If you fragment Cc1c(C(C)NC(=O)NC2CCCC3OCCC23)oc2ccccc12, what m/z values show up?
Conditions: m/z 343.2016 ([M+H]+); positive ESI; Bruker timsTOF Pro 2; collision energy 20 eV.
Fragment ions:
343.202(0.101), 211.144(0.055), 185.129(0.105), 159.081(1.000), 142.123(0.102),
125.096(0.029)
CCS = 268.8
